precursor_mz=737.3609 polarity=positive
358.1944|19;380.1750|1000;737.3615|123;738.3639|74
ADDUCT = [2M+Na]+
FORMULA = C20H24FN3O2
FRAGMENTS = 380.1750 C20H24FN3NaO2+
INSTRUMENT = Bruker timsTOF Pro 2
COLLISION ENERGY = 20 eV
CCS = 275.0
